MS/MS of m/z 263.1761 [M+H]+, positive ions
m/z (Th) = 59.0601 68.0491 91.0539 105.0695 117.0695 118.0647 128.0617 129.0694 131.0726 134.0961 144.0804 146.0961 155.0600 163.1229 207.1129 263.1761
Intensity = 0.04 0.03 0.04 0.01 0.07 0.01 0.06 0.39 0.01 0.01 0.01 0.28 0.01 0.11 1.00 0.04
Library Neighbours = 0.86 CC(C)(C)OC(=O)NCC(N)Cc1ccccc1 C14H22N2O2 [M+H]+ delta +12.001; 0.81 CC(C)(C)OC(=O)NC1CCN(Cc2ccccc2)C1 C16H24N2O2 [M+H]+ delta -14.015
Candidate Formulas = C8H22N8S (0.0 ppm), C12H23FN2O3 (-1.7 ppm), C15H22N2O2 (+2.7 ppm), C13H27O3P (-3.7 ppm), C14H27ClO2 (-4.3 ppm)
Formula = C15H22N2O2
Fragments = 207.1129 C11H15N2O2+; 146.0961 C10H12N+; 129.0694 C10H9+
Diagnostic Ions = 91.0539 = benzyl/tropylium
Rdbe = 6
Groups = secondary amine, carbamate, benzene ring, pyrrolidine
Smiles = C1NCC(c2ccccc2)C1NC(=O)OC(C)(C)C
Name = tert-butyl 4-phenylpyrrolidin-3-ylcarbamate
Instrument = Orbitrap ID-X
Collision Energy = stepped or merged NCE 15/20/60
